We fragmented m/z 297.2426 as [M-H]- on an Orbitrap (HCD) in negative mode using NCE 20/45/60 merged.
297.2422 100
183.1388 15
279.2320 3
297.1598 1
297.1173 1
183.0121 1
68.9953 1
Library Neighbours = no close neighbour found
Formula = C18H34O3
Class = Lipids and lipid-like molecules > Fatty Acyls > Fatty acids and conjugates
Groups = carboxylic acid, alcohol, long alkyl chain
Name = Ricinoleic acid
Smiles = C(C=CCCCCCCCC(=O)O)C(O)CCCCCC
Reported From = Salvia rosmarinus, Ricinus communis and 1 more
